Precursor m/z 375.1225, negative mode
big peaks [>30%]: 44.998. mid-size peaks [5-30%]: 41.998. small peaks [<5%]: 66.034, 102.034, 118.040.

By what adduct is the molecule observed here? [M+HCOO]-. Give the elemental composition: C15H15FN6O2. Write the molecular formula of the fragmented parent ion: C16H16FN6O4-. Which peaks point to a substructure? 41.998 = cyanate. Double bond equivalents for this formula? 11. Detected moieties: amide; benzene ring; pyrrolidine. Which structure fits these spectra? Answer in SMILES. FC1CC(c2nc(C)no2)N(C(=O)Cn2nnc3ccccc32)C1. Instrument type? Orbitrap ID-X. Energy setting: 60% (normalized).
